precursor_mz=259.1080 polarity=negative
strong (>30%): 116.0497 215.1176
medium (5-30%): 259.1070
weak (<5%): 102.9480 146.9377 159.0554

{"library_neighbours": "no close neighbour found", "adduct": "[M-H]-", "neutral_mass": "260.1161", "candidate_formulas": "C9H17ClN6O (+0.2 ppm), C11H20ClF3O (-0.8 ppm), C12H18F2N2S (-2.3 ppm), C14H16N2O3 (-3.1 ppm), C14H19ClF2 (+3.6 ppm); 10 CHNOPSFCl formulas within 5 ppm", "formula": "C14H16N2O3", "neutral_losses": "CO2 (carbon dioxide) to 215.1176", "class": "Carboxylic acids and derivatives / Amino acids, peptides, and analogues", "smiles": "CCCC(NC(=O)c1cc2ccccc2[nH]1)C(=O)O", "instrument": "Orbitrap ID-X", "collision_energy": "NCE 20/30/60 merged"}
